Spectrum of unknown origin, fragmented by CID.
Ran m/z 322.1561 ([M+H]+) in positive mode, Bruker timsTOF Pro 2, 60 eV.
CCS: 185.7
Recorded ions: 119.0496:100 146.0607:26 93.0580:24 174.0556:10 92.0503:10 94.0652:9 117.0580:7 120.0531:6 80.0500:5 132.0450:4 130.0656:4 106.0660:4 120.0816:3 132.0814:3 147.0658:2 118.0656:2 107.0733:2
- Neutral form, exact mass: 321.1477
- Determine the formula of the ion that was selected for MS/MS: C19H20N3O2+
- Can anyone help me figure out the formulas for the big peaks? 174.0556 C10H8NO2+, 146.0607 C9H8NO+, 132.0450 C8H6NO+, 130.0656 C9H8N+, 117.0580 C8H7N+, 93.0580 C6H7N+, 92.0503 C6H6N+, 80.0500 C5H6N+
- Deduce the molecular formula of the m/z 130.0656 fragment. C9H8N+
- Which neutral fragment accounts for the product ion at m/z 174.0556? C9H12N2
- State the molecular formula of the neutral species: C19H19N3O2
- Calc. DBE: 12
- Functional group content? amide, methoxy, benzene ring, pyridine, indole
- Any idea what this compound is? N-cyclopropyl-6-methoxy-N-[(pyridin-3-yl)methyl]-1H-indole-2-carboxamide
- Output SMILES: COc1ccc2cc(C(=O)N(Cc3cccnc3)C3CC3)[nH]c2c1
